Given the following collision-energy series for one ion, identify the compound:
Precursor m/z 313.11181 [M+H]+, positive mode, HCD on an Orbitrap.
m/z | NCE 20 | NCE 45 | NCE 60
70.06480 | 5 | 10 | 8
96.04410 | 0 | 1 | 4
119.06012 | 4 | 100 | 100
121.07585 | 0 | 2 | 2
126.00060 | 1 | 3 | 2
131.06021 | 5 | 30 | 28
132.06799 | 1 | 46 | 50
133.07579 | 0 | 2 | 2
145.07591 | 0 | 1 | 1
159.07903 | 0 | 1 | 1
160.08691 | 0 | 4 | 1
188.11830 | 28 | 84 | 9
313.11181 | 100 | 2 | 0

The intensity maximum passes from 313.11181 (C16H17N4OS+) at low energy to 119.06012 (C7H7N2+) at high energy.
Question: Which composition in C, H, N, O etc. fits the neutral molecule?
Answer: C16H16N4OS
Question: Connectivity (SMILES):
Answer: O=C(Nc1cccs1)N(Cc1cnc2ccccn12)C1CC1
